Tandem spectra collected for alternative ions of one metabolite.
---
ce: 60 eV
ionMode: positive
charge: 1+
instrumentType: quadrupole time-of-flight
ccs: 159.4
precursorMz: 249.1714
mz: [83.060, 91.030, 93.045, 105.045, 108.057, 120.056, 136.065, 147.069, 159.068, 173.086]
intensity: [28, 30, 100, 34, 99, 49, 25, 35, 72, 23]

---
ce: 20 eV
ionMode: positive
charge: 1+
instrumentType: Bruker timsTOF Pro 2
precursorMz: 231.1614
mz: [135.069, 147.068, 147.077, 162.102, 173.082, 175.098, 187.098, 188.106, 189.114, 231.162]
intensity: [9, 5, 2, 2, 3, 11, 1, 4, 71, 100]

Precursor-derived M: 248.1641 from 249.1714 as [M+H]+; 248.1647 from 231.1614 as [M+H-H2O]+.
1. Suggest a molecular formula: C13H20N4O
2. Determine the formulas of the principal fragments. from the [M+H-H2O]+ precursor, 189.114 C10H13N4+, 188.106 C10H12N4+, 175.098 C9H11N4+, 147.068 C7H7N4+, 135.069 C6H7N4+
3. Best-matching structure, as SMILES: n1c(C)cc(C#N)nc1N(CCC)CC(C)(C)O
